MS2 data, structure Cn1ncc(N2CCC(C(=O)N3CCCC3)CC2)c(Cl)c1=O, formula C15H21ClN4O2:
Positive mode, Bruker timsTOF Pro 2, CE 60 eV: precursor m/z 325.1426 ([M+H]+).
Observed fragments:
(172.0280,999) (98.0609,350) (166.1228,298) (110.0972,187) (72.0809,165) (190.0978,161) (118.0664,141).
